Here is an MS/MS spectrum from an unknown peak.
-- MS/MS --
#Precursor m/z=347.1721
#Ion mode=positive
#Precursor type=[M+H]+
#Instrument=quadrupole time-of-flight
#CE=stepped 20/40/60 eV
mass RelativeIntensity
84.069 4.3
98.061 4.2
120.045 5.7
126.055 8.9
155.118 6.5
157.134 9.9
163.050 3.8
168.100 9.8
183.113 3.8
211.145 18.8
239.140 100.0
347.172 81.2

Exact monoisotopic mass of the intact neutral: 346.1641
Precursor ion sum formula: C17H23N4O4+
Major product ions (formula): 211.145 C11H19N2O2+; 157.134 C8H17N2O+; 155.118 C8H15N2O+
What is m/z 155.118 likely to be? C8H15N2O+
Loss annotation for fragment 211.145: C6H4N2O2
Formula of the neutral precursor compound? C17H22N4O4
How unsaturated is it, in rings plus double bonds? 9
Please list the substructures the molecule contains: amide; tertiary amine; piperazine; furan
Annotated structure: O=C(CCc1nc(-c2ccco2)no1)N1CCN(C2CCOC2)CC1
